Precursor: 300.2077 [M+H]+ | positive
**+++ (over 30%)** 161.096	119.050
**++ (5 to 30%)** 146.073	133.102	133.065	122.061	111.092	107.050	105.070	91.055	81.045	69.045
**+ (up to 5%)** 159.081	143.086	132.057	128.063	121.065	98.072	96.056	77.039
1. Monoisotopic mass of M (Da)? 299.1998
2. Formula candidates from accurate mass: C18H25N3O (+2.2 ppm), C16H30NO2P (-3.3 ppm), C11H22FN9 (+7.4 ppm), C15H29N3OS (-9.1 ppm); 11 CHNOPSFCl formulas within 10 ppm
3. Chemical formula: C18H25N3O
4. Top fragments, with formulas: 161.096 C11H13O+, 133.065 C9H9O+, 119.050 C8H7O+, 111.092 C6H11N2+, 107.050 C7H7O+, 91.055 C7H7+, 81.045 C4H5N2+, 69.045 C3H5N2+
5. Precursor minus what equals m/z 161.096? C7H13N3
6. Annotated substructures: secondary amine; benzene ring; imidazole
7. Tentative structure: CC(C)n1cncc1CNC1CC(C)(C)Oc2ccccc21
8. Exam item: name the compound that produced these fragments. 2,2-dimethyl-N-{[1-(propan-2-yl)-1H-imidazol-5-yl]methyl}-3,4-dihydro-2H-1-benzopyran-4-amine
9. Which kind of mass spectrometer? Bruker timsTOF Pro 2
10. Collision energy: 40 eV
11. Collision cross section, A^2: 171.2
